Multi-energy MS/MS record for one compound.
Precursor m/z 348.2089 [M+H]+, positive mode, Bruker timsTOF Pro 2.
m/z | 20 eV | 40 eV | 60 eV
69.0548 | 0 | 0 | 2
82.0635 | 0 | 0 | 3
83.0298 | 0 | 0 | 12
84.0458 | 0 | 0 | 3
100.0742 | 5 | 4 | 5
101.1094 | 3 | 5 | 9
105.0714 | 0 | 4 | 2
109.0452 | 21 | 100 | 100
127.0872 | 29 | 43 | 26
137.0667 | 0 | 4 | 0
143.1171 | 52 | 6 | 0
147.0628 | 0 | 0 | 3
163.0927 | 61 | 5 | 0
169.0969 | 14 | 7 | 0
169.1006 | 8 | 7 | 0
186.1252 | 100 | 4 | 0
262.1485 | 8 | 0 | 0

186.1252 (C8H16N3O2+) dominates at low energy and 109.0452 (C7H6F+) at high energy.
Q: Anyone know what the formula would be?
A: C19H26FN3O2
Q: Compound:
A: 4-acetyl-N-[cyclobutyl(4-fluorophenyl)methyl]-1,4-diazepane-1-carboxamide
Q: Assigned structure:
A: CC(=O)N1CCCN(C(=O)NC(c2ccc(F)cc2)C2CCC2)CC1
